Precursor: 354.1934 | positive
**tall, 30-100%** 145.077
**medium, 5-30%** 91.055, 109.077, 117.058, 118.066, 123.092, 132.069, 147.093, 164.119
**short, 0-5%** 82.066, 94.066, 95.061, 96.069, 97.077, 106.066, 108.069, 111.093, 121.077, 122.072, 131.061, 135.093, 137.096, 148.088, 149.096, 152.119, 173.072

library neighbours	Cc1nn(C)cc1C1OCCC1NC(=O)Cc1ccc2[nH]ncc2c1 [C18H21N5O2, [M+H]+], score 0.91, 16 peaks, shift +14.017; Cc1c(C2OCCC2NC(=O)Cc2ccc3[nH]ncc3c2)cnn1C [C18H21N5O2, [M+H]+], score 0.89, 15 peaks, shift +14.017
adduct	[M+H]+
formula	C19H23N5O2
smiles	Cc1nn(C)cc1C1OCCC1NC(=O)Cc1nn(C)c2ccccc12
instrument	Bruker timsTOF Pro 2
collision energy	60 eV
ccs	186.4
